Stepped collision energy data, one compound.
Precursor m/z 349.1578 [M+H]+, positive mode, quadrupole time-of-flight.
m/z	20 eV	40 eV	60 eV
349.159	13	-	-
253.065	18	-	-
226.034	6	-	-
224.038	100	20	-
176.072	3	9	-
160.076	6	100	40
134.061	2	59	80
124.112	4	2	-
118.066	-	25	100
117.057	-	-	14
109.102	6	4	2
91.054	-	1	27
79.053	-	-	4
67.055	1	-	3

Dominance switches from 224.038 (C10H10NO3S+) to 118.066 (C8H8N+) across the collision energy range.
Formula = C18H24N2O3S
Smiles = CC(=O)N1CCc2cc(S(=O)(=O)NCCC3=CCCCC3)ccc21
